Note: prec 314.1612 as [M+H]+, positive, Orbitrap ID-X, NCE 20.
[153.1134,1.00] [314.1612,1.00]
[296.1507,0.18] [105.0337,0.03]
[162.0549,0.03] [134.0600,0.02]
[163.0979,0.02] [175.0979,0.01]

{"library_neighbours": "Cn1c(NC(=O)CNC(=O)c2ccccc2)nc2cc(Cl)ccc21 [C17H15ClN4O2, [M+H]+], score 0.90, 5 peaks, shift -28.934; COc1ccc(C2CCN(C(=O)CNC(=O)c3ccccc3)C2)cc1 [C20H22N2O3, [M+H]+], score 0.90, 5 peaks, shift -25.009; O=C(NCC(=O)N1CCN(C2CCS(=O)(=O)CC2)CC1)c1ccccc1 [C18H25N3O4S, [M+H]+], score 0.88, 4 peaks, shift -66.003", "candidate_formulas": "C16H19N5O2 (+0.2 ppm), C8H21ClFN9O (-0.8 ppm), C12H24FNO7 (+0.8 ppm), C16H27NOS2 (+1.7 ppm), C15H23NO6 (+4.4 ppm); 12 CHNOPSFCl formulas within 5 ppm", "formula": "C16H19N5O2", "precursor_ion": "C16H20N5O2+", "fragments": "296.1507 C16H18N5O+, 153.1134 C7H13N4+", "diagnostic_ions": "105.0337 = benzoyl", "smiles": "CN(C)c1ccnc(CNC(=O)CNC(=O)c2ccccc2)n1"}
